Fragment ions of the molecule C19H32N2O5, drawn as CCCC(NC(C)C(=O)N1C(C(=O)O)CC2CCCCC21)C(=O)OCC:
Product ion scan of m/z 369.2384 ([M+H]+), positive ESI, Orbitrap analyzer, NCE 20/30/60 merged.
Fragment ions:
**Weak [0-5%]** 124.1120, 295.2030
**Medium [5-30%]** 56.0493, 72.0805, 170.1177, 369.2398
**Strong [30-100%]** 98.0962, 172.1333
